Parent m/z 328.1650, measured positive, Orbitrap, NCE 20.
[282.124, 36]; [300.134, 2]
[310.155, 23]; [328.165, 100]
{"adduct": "[M+H]+", "formula": "C18H21N3O3", "neutral_losses": "H2O (water) to 310.155; C2H6O (ethanol) to 282.124", "smiles": "CCOc1ccccc1NC(=O)c1cc(C2CCOCC2)ncn1", "name": "N-(2-Ethoxyphenyl)-6-(oxan-4-yl)pyrimidine-4-carboxamide"}
